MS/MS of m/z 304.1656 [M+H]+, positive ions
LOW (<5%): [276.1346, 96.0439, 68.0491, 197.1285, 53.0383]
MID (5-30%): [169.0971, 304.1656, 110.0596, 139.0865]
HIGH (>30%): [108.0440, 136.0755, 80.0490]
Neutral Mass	303.1583
Formula	C16H21N3O3
Fragments	136.0755 C8H10NO+; 108.0440 C6H6NO+; 80.0490 C5H6N+
Rdbe	8
Smiles	O=C(Cc1c(C)noc1C)N(C)Cc1cccnc1OCC
Name	2-(3,5-DIMETHYL-1,2-OXAZOL-4-YL)-N-[(2-ETHOXYPYRIDIN-3-YL)METHYL]-N-METHYLACETAMIDE
Instrument	Orbitrap ID-X
Collision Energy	merged NCE 20/30/60
